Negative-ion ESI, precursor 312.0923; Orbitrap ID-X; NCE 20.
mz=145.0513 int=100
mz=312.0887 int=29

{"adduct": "[M-H]-", "neutral_mass": "313.0997", "formula": "C15H15N5OS", "fragments": "145.0513 C7H5N4-", "smiles": "O=C(Cc1ccsc1)NCCn1ccc(-c2cnccn2)n1"}
